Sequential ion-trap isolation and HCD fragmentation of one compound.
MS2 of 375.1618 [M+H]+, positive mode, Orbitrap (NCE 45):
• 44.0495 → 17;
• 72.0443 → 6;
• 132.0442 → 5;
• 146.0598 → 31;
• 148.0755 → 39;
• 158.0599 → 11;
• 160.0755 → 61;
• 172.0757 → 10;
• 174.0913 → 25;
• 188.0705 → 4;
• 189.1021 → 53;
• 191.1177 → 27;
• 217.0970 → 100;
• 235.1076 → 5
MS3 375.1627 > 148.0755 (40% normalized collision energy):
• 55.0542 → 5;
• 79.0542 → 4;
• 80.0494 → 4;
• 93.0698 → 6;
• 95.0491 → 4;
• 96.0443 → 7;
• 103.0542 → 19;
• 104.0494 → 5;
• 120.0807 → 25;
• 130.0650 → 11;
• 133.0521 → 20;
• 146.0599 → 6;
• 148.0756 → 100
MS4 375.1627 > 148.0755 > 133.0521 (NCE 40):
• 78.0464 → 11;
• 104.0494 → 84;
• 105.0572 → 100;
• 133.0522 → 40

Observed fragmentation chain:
C19H21F2N4O2+ -(C10H11F2N3O)-> C9H10NO+ -(CH3)-> C8H7NO+
Identify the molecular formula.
C19H20F2N4O2
Report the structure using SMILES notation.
c1ncc(F)c(C(C)NC(=O)N2CC3CC(C2)c2cccc(=O)n2C3)c1F
